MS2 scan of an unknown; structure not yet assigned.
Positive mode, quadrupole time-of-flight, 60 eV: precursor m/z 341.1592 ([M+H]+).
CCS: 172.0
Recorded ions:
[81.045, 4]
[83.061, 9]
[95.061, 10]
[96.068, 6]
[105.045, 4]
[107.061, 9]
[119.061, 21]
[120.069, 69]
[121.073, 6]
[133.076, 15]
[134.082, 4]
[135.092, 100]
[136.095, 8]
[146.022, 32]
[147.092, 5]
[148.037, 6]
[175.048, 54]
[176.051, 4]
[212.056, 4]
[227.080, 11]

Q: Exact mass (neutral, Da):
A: 340.1511
Q: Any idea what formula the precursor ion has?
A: C16H20F3N4O+
Q: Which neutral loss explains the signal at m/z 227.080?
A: C5H10N2O
Q: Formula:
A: C16H19F3N4O
Q: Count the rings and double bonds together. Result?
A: 8
Q: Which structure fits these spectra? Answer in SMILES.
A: N1(c2ccc(C(F)(F)F)cn2)CCC(OC)(c2nccn2C)CC1
